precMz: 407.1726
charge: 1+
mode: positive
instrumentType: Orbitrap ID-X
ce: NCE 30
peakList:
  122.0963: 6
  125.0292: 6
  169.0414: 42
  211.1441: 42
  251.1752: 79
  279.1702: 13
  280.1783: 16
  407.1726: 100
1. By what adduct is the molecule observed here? [M+H]+
2. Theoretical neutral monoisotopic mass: 406.1659
3. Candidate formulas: C18H31Cl2F3O2 (0.0 ppm), C10H25F2N8O5P (-0.1 ppm), C13H31ClN4O6S (+0.1 ppm), C21H27ClN2O4 (-1.5 ppm), C17H28F2N4OS2 (-4.8 ppm); 69 CHNOPSFCl formulas within 5 ppm
4. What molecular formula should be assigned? C21H27ClN2O4
5. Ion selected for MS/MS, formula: C21H28ClN2O4+
6. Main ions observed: 280.1783 C15H24N2O3+, 279.1702 C15H23N2O3+, 251.1752 C14H23N2O2+, 211.1441 C11H19N2O2+, 169.0414 C9H10ClO+, 122.0963 C8H12N+
7. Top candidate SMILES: CN1CC2(CC3CCC(C2)N3C(=O)C(C)(C)Oc2ccc(Cl)cc2)OCC1=O
